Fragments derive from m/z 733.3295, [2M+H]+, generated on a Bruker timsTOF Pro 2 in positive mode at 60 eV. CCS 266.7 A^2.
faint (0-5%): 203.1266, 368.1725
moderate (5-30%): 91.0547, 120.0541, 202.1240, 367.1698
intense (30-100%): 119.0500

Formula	C18H26N2O4S
Smiles	Cc1ccc(C(=O)N2CCC(NS(=O)(=O)CC3CCCO3)CC2)cc1
